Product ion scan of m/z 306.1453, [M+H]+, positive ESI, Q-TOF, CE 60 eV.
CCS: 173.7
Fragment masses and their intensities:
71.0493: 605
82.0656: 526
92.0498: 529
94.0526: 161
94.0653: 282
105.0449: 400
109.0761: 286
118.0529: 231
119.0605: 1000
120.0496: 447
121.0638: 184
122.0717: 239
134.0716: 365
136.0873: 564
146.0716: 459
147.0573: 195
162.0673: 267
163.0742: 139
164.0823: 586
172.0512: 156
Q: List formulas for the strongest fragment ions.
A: 164.0823 C8H10N3O+, 119.0605 C7H7N2+, 71.0493 C4H7O+
Q: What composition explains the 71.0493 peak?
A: C4H7O+
Q: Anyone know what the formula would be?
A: C15H19N3O4
Q: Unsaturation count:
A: 8
Q: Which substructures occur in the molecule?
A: amide, alcohol, furan, pyrazole
Q: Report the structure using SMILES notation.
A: Cc1occc1-c1cc(NC(=O)C2CCCO2)n(CCO)n1
